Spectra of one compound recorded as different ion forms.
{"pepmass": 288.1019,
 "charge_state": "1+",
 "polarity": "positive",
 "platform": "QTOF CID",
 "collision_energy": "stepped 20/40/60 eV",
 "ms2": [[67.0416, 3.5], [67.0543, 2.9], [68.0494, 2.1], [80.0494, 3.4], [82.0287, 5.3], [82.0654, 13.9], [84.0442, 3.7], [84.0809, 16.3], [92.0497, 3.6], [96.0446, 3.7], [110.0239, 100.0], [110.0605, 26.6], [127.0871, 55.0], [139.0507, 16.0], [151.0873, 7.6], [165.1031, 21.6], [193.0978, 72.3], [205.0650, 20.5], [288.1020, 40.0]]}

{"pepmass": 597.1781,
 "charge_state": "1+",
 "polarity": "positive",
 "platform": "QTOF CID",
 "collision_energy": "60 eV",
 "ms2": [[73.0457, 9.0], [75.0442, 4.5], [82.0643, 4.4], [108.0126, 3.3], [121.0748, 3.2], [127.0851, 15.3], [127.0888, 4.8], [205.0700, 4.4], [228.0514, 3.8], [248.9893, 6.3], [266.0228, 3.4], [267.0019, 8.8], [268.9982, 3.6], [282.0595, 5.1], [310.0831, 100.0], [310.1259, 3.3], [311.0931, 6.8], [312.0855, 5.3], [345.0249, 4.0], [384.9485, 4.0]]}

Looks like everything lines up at 287.0946 from 288.1019 as [M+H]+, 287.0944 from 597.1781 as [2M+Na]+ neutral.
Formula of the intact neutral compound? C11H17N3O4S. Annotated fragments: from the [M+H]+ precursor, 193.0978 C10H13N2O2+, 165.1031 C9H13N2O+, 127.0871 C6H11N2O+, 110.0605 C6H8NO+, 110.0239 C5H4NO2+. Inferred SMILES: Cc1cc(C(=O)N2CCCC(NS(C)(=O)=O)C2)no1.
